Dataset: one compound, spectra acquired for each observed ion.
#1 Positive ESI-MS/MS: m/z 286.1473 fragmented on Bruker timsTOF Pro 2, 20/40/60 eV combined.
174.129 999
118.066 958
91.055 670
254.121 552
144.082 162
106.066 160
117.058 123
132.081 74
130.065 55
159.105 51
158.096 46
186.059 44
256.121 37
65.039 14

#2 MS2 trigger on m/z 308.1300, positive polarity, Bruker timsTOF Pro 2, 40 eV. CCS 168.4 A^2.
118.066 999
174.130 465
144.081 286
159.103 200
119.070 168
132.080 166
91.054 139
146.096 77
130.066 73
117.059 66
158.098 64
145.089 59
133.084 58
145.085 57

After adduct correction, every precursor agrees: 285.1400 from 286.1473 as [M+H]+, 285.1408 from 308.1300 as [M+Na]+.
Elemental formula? C14H23NO3S
Top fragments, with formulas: from the [M+Na]+ precursor, 146.096 C10H12N+, 144.081 C10H10N+, 132.080 C9H10N+, 118.066 C8H8N+, 91.054 C7H7+
Structure, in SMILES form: c1cccc(CS(C)(=O)=O)c1NCC(C)(CC)OC
